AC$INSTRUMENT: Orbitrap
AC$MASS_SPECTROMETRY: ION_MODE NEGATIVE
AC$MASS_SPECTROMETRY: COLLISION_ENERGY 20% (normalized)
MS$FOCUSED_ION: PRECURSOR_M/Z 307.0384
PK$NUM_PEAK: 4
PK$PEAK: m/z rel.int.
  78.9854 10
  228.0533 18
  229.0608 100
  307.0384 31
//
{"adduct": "[M-H]-", "neutral_mass": "308.0467", "formula": "C13H12N2O5S", "precursor_ion": "C13H11N2O5S-", "fragments": "229.0608 C12H9N2O3-, 228.0533 C12H8N2O3-, 78.9854 CH3O2S-", "class": "Benzenoids > Benzene and substituted derivatives > Diphenylethers", "groups": "aniline nitrogen, nitro, sulfonamide, benzene ring", "name": "nimesulide", "smiles": "CS(=O)(=O)Nc1ccc([N+](=O)[O-])cc1Oc1ccccc1"}
